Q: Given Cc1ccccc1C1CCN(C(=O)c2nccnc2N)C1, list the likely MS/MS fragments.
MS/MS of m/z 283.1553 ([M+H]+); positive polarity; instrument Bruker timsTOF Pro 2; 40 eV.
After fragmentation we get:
HIGH (over 30%): 94.041 / 96.056
MID (5 to 30%): 67.030 / 105.070 / 117.070 / 122.035 / 130.078 / 143.086 / 145.101 / 160.113
LOW (up to 5%): 129.070 / 162.128
